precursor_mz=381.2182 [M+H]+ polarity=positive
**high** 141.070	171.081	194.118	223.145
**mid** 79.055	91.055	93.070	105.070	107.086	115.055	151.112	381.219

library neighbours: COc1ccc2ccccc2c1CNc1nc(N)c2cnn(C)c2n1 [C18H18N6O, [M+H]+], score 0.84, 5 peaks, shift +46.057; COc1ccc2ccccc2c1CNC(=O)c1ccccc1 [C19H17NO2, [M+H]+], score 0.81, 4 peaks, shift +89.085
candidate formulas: C23H28N2O3 (+2.4 ppm), C20H29F5O (-7.7 ppm), C19H24N8O (+9.5 ppm); 52 CHNOPSFCl formulas within 10 ppm
formula: C23H28N2O3
precursor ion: C23H29N2O3+
fragments: 223.145 C12H19N2O2+, 171.081 C12H11O+, 141.070 C11H9+
smiles: COc1ccc2ccccc2c1CNC(=O)N1CC2(CCOCC2)C1C1CC1
name: 1-cyclopropyl-N-[(2-methoxynaphthalen-1-yl)methyl]-7-oxa-2-azaspiro[3.5]nonane-2-carboxamide
instrument: Bruker timsTOF Pro 2
collision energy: 20/40/60 eV combined
ccs: 193.4
